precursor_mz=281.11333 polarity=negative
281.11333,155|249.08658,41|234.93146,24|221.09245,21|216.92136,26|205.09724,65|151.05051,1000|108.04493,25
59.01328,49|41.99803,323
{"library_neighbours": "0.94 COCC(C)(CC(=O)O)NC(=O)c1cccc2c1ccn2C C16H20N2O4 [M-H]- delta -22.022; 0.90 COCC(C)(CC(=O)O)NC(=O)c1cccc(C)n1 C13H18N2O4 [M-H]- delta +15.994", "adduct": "[M-H]-", "formula": "C13H18N2O5", "fragments": "249.08658 C12H13N2O4-; 205.09724 C11H13N2O2-; 151.05051 C7H7N2O2-; 59.01328 C2H3O2-; 41.99803 CNO-", "diagnostic_ions": "59.01328 = acetate or sugar cross-ring ion, 41.99803 = cyanate", "groups": "carboxylic acid, amide, methoxy, pyridine", "smiles": "COCC(C)(CC(=O)O)NC(=O)c1ccc(=O)n(C)c1", "instrument": "Orbitrap ID-X", "collision_energy": "NCE 30%"}
